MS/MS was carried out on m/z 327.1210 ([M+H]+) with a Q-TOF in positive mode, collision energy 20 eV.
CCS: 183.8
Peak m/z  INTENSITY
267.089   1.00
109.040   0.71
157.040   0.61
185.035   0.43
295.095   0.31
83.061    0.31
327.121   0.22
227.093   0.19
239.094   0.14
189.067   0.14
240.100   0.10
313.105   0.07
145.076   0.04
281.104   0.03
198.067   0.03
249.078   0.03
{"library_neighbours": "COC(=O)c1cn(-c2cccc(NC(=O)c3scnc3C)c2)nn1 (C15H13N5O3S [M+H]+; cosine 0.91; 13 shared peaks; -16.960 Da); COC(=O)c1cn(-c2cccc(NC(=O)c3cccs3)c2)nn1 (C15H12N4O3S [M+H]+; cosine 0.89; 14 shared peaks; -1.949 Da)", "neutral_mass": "326.1127", "formula": "C15H14N6O3", "fragments": "185.035 C10H5N2O2+; 157.040 C9H5N2O+; 109.040 C5H5N2O+", "smiles": "COC(=O)c1cn(-c2cccc(NC(=O)c3ccnn3C)c2)nn1"}
